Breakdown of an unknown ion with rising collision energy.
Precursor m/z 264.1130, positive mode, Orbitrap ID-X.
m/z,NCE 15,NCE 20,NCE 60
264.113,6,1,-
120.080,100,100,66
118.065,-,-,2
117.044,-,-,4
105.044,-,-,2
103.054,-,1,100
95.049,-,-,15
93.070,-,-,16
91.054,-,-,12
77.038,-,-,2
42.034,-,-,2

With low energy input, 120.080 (C8H10N+) is the prominent product ion; with high energy input, 103.054 (C8H7+) is.
PRECURSOR_TYPE: [M+H-H2O]+
Main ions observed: 120.080 C8H10N+; 103.054 C8H7+; 93.070 C7H9+; 91.054 C7H7+
Identify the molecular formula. C16H15N3O2
Structure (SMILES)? N#Cc1ccc(NC(=O)NCC(O)c2ccccc2)cc1
